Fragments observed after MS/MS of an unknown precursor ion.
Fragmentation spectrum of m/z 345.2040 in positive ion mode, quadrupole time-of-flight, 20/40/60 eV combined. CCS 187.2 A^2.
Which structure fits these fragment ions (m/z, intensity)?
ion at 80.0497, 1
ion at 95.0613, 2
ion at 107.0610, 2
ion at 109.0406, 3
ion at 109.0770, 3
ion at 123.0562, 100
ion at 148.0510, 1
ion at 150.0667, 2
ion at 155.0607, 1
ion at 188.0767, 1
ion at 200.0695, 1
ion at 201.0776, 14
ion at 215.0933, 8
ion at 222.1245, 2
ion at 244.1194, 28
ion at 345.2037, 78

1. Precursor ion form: [M+H]+
2. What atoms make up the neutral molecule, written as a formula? C17H24N6O2
3. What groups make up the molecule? amide; methoxy; tertiary amine; pyrrolidine; pyrazole
4. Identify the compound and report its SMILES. n1(C)cc(CN2CCC(OC)C2)c(C(=O)N2CCc3[nH]ncc3C2)n1
